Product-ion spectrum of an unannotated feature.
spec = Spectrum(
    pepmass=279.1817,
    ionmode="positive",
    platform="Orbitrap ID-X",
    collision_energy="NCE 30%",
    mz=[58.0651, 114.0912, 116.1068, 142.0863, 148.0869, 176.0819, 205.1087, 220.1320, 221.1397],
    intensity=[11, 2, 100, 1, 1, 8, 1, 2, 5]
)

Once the [M+H]+ adduct is accounted for, M = 279.1817 - 1.0073 = 278.1744 Da.
Q: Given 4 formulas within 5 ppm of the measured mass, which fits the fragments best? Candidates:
C14H22N4O2 +0.5 ppm, 100%
C11H23FN4O3 -3.6 ppm, 87%
C9H23ClN8 +3.6 ppm, 20%
Consensus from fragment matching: C14H22N4O2 (+0.5 ppm error, RDBE 6).
MS2 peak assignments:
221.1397 C11H17N4O+, loss of C3H6O
176.0819 C9H10N3O+, loss of C5H13NO
116.1068 C6H14NO+, loss of C8H9N3O
58.0651 C3H8N+, loss of C11H15N3O2
All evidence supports C14H22N4O2 with the connectivity CCN(Cc1cc(-c2cnn(C)c2C)no1)C(C)CO.
